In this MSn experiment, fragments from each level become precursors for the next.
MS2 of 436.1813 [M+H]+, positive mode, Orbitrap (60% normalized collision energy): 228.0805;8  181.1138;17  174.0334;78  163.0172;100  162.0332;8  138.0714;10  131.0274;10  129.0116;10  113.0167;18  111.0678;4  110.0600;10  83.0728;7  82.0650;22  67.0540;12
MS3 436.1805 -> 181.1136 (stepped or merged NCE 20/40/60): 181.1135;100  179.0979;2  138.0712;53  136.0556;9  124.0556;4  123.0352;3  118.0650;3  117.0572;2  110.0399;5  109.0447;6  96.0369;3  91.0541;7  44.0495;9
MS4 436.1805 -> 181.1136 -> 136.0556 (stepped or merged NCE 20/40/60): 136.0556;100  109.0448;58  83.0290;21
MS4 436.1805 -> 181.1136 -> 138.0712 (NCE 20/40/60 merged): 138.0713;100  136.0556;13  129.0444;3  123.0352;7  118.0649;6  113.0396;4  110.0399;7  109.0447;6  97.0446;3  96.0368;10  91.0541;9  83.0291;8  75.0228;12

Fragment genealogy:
C20H27FN5O3S+ -(C10H13N3O3S)-> C10H14FN2+ -(C2H7N)-> C8H7FN+
C20H27FN5O3S+ -(C10H13N3O3S)-> C10H14FN2+ -(C2H5N)-> C8H9FN+
formula: C20H26FN5O3S
name: 1-(4-FLUOROPHENYL)-4-{1-[(1-METHYL-1H-IMIDAZOL-4-YL)SULFONYL]PIPERIDINE-4-CARBONYL}PIPERAZINE
smiles: Cn1cnc(S(=O)(=O)N2CCC(C(=O)N3CCN(c4ccc(F)cc4)CC3)CC2)c1
